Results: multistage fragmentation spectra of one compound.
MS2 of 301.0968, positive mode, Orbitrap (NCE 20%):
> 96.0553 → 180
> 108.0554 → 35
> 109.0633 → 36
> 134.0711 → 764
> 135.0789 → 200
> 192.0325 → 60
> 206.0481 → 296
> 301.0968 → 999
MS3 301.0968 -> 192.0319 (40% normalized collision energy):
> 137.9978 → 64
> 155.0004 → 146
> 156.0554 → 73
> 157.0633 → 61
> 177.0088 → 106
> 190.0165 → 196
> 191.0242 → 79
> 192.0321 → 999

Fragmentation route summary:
C14H14ClN6+ -(C5H7N3)-> C9H7ClN3+
Question: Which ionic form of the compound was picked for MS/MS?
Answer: [M+H]+
Question: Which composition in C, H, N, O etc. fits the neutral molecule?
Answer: C14H13ClN6
Question: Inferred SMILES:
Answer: CN(c1ncc(C#N)cc1Cl)C1CN(c2cnccn2)C1
